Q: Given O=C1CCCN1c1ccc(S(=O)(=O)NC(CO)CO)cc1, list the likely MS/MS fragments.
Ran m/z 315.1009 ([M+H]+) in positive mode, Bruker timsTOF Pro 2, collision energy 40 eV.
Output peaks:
160.0760 100
176.0711 26
132.0453 9
117.0575 7
104.0498 6
132.0807 6
115.0549 5
242.0495 3
